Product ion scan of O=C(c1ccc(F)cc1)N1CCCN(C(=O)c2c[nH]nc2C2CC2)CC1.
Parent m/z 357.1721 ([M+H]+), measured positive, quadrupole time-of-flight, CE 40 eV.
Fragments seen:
(135.0562, 100) | (107.0613, 62) | (123.0249, 26) [C7H4FO+] | (80.0498, 25) [C5H6N+] | (180.0826, 9) [C10H11FNO+] | (223.1243, 8) [C12H16FN2O+]
Ion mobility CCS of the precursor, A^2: 180.5
